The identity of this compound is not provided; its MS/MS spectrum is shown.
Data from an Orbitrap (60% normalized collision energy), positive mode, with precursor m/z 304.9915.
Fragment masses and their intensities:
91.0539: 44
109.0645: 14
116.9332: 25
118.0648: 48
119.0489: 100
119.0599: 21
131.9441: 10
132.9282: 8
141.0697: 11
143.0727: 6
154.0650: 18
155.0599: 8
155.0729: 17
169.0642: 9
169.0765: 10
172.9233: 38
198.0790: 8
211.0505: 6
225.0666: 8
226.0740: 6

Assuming [M+H]+, subtracting the adduct gives 304.9915 - 1.0073 = 303.9842 Da for the neutral.
Elemental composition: C13H9BrN2O2, -1.7 ppm, RDBE 10.
Working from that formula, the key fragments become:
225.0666 C13H9N2O2+, loss of hydrogen bromide (BrH)
211.0505 C12H7N2O2+, loss of CH3Br
198.0790 C12H10N2O+, loss of CBrO
169.0765 C11H9N2+, loss of C2HBrO2
119.0599 C7H7N2+, loss of C6H3BrO2
116.9332 C3H2Br+, loss of C10H8N2O2
91.0539 C7H7+, loss of C6H3BrN2O2
The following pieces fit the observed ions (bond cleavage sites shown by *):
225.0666 *c1ccc(-c2nnc(-c3ccc(C)cc3)o2)o1
211.0505 *c1ccc(-c2nnc(-c3ccc(*)o3)o2)cc1
91.0539 *c1ccc(C)cc1
Annotation: Cc1ccc(-c2nnc(-c3ccc(Br)o3)o2)cc1, C13H9BrN2O2
